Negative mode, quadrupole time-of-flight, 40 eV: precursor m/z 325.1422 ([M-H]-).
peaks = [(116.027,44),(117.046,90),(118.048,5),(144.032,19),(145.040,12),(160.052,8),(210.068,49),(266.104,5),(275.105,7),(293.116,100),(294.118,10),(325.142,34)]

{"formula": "C16H18N6O2", "smiles": "COC1CC(c2nncn2C)N(C(=O)c2n[nH]c3ccccc23)C1", "name": "3-[(2S,4R)-4-methoxy-2-(4-methyl-4H-1,2,4-triazol-3-yl)pyrrolidine-1-carbonyl]-1H-indazole"}
